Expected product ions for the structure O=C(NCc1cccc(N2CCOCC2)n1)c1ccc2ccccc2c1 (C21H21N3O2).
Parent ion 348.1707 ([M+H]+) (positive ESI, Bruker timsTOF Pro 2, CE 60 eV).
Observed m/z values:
**abundant** 127.0552 [C10H7+]
**less abundant** 155.0515 [C11H7O+]
**low abundance** 145.0669
Ion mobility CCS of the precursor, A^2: 187.4
